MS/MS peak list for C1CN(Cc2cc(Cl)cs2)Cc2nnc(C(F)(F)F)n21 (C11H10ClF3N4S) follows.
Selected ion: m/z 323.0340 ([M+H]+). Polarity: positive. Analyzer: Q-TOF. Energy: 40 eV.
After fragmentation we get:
**> 30 %** 130.972 [C5H4ClS+]
**5–30 %** 205.070 [C7H8F3N4+]
**≤ 5 %** 191.054 [C6H6F3N4+]
